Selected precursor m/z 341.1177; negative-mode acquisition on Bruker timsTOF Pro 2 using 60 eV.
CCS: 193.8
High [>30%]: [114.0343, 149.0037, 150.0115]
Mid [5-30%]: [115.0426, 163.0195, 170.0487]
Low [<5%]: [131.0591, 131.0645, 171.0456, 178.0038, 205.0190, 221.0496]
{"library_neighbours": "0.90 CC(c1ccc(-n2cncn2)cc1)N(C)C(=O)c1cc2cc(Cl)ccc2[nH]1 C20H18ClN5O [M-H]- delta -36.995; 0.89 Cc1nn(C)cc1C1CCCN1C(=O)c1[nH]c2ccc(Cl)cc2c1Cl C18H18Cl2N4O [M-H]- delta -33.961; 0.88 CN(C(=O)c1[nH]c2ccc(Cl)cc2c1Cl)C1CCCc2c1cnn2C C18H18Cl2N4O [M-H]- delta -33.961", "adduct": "[M-H]-", "formula": "C18H19ClN4O", "rdbe": "11", "smiles": "CN(CC1CCn2ccnc2C1)C(=O)c1cc2ccc(Cl)cc2[nH]1"}
